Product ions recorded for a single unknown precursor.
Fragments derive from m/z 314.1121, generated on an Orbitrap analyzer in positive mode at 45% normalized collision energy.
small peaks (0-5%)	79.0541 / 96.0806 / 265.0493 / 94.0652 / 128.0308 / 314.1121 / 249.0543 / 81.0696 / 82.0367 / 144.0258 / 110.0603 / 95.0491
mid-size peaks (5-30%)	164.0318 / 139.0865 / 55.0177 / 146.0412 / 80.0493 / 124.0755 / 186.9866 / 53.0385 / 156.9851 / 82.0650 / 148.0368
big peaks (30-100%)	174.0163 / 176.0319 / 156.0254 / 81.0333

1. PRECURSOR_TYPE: [M+H]+
2. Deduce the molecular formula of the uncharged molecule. C14H14F3N3O2
3. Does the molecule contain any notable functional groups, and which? amide, lactam, pyridine, pyrrolidine, trifluoromethyl
4. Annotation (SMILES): O=C1CC2(CCN(C(=O)c3cncc(C(F)(F)F)c3)C2)CN1
